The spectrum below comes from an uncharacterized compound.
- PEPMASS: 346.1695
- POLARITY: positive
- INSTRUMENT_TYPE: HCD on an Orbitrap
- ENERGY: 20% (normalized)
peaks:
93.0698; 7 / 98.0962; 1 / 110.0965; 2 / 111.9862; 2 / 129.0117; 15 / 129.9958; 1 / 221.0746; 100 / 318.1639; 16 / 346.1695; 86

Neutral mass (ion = [M+H]+): 346.1695 - 1.0073 = 345.1622 Da.
There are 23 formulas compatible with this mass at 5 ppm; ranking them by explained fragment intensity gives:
C14H24FN5O2S -3.6 ppm, 100%
C15H25FN3O3P +1.4 ppm, 99%
C17H23N5OS -0.3 ppm, 98%
Tie-break: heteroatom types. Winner C17H23N5OS (-0.3 ppm, RDBE 9); runner-up C14H24FN5O2S needs more element kinds.
Given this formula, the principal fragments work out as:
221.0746 C11H13N2OS+, loss of C6H11N3
129.0117 C4H5N2OS+, loss of C13H19N3
93.0698 C7H9+, loss of C10H15N5OS
Which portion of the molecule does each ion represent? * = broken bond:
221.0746 *C1CC2CCC(C1)N2C(=O)c1cscn1
129.0117 *N(*)C(=O)c1cscn1
Answer: C17H23N5OS, C1CC2CC(n3cc(C(C)(C)C)nn3)CC1N2C(=O)c1cscn1
